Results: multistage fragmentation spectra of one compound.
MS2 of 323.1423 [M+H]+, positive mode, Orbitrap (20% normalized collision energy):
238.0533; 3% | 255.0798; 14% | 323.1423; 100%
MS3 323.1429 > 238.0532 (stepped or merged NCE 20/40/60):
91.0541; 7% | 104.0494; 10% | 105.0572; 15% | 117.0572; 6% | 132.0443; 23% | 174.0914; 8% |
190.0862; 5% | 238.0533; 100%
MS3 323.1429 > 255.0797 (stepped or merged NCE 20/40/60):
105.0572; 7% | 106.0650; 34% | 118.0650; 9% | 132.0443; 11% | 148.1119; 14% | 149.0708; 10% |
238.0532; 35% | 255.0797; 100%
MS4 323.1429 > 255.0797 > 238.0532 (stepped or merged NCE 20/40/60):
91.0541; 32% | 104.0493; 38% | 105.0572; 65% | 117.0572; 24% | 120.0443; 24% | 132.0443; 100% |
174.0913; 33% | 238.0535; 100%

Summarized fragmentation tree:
C16H23N2O3S+ -(C5H11N)-> C11H12NO3S+
C16H23N2O3S+ -(C5H8)-> C11H15N2O3S+ -(H3N)-> C11H12NO3S+
Question: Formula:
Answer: C16H22N2O3S
Question: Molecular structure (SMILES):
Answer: O=C(NC1CCCC1)c1ccc(N2CCCCS2(=O)=O)cc1
